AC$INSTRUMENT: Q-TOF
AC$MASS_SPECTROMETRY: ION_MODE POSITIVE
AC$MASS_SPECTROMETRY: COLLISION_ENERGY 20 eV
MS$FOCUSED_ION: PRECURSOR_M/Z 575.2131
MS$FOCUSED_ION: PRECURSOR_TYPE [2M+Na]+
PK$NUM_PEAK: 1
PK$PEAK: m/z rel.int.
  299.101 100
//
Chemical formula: C14H16N2O4. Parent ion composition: C28H32N4NaO8+. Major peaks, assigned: 299.101 C14H16N2NaO4+. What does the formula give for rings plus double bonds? 8.
